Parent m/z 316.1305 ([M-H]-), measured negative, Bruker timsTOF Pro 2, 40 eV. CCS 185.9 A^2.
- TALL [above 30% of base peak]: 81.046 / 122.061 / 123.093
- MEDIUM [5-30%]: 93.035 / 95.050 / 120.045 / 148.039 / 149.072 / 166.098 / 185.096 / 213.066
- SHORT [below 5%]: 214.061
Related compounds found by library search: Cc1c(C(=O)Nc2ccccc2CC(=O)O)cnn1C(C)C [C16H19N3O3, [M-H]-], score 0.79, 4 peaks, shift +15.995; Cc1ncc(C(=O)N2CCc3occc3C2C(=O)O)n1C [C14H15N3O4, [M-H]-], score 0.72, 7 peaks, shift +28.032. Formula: C16H19N3O4. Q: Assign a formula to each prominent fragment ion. 123.093 C7H11N2-, 122.061 C7H8NO-, 120.045 C7H6NO-, 95.050 C6H7O-, 81.046 C4H5N2-. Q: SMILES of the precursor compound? CCCn1ncc(C(=O)N2CCc3occc3C2C(=O)O)c1C.
